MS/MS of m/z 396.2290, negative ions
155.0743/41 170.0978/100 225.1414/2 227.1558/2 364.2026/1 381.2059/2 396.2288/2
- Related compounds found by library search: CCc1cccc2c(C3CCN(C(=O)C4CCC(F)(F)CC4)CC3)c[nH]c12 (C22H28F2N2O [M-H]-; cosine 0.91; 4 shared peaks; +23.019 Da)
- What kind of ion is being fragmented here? [M-H]-
- Which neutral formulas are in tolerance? C23H31N3O3 (-0.7 ppm), C17H37Cl2N5O (-3.1 ppm), C22H36ClNO3 (-5.3 ppm), C15H32FN5O6 (+6.6 ppm); 49 CHNOPSFCl formulas within 10 ppm
- Formula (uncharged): C23H31N3O3
- Exercise: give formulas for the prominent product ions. 170.0978 C12H12N-, 155.0743 C11H9N-
- Which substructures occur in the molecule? amide; methoxy; carbamate; benzene ring; indole; piperidine
- Compound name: methyl 3-[4-(7-ethyl-1H-indol-3-yl)piperidine-1-carbonyl]piperidine-1-carboxylate
- Which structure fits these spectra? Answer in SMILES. CCc1cccc2c(C3CCN(C(=O)C4CCCN(C(=O)OC)C4)CC3)c[nH]c12
- Instrument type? Bruker timsTOF Pro 2
- CE: 60 eV
- CCS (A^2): 210.7
